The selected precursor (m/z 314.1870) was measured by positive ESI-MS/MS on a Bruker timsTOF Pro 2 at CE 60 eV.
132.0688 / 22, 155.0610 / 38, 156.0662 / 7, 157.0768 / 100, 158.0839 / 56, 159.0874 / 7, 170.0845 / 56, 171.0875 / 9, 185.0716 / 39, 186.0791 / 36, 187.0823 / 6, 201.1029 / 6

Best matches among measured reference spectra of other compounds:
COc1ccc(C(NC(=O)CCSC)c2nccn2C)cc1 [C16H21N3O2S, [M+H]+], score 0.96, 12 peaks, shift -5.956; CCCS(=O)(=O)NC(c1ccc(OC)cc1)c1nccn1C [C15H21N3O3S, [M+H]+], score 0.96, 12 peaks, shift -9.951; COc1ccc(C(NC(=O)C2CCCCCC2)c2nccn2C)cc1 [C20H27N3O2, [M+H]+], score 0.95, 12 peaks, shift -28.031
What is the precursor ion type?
[M+H]+
Chemical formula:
C18H23N3O2
What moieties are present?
amide, methoxy, benzene ring, imidazole
Enter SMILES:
COc1ccc(C(NC(=O)C(C)C2CC2)c2nccn2C)cc1
